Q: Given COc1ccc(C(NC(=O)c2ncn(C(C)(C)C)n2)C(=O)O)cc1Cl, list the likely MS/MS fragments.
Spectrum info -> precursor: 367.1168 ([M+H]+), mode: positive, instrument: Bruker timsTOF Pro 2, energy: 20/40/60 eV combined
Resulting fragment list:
**dominant (> 30 %)** 199.0162
**intermediate (5–30 %)** 108.0574, 143.0262, 149.0237, 164.0473, 171.0212, 311.0552
**minor (≤ 5 %)** 96.0199, 113.0463, 128.0029, 265.0494
